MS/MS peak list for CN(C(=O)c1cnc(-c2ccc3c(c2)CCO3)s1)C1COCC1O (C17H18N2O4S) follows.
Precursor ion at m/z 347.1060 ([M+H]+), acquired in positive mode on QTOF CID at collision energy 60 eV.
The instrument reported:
# ≤ 5 %
98.061 [C5H8NO+] 158.060 161.030 [C9H7NS+] 170.061 186.038 [C11H8NS+] 261.069 [C13H13N2O2S+]
# 5–30 %
91.054 [C7H7+] 146.060 176.029 176.054 [C10H10NS+] 203.040 [C11H9NOS+]
# > 30 %
145.053 163.022 189.025 [C10H7NOS+] 202.033 [C11H8NOS+] 204.048 [C11H10NOS+]
